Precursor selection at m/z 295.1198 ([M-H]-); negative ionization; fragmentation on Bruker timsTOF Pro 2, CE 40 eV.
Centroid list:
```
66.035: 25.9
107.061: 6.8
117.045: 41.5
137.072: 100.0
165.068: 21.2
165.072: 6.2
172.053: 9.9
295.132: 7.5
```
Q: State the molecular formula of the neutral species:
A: C16H16N4O2
Q: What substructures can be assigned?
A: amide; pyridine
Q: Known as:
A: N-({1H-pyrrolo[2,3-b]pyridin-6-yl}methyl)-4,5,6,7-tetrahydro-2,1-benzoxazole-3-carboxamide
Q: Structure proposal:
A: C1CCc2noc(C(=O)NCc3ccc4cc[nH]c4n3)c2C1
